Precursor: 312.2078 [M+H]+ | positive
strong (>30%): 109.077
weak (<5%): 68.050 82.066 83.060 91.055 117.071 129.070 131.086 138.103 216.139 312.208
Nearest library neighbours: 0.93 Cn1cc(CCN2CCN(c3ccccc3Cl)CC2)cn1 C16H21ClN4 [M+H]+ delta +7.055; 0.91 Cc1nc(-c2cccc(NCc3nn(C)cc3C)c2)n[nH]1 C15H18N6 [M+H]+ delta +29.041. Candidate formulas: C19H25N3O (+2.4 ppm), C13H27F2N3O3 (-4.9 ppm), C15H31ClFNO2 (-7.1 ppm), C16H29N3OS (-8.4 ppm), C13H30ClN3O3 (+9.5 ppm); 15 CHNOPSFCl formulas within 10 ppm. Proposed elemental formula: C19H25N3O. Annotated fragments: 131.086 C10H11+; 109.077 C6H9N2+; 91.055 C7H7+; 82.066 C5H8N+. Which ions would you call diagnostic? 91.055 = benzyl/tropylium. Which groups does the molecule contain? tertiary amine, benzene ring, pyrrolidine, pyrazole. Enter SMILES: n1(C)cc(CCN2CC(c3ccccc3)C3COCCC32)cn1. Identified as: 1-methyl-4-(2-{3-phenyl-octahydropyrano[4,3-b]pyrrol-1-yl}ethyl)-1H-pyrazole. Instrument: Bruker timsTOF Pro 2. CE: 40 eV. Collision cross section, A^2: 174.8.
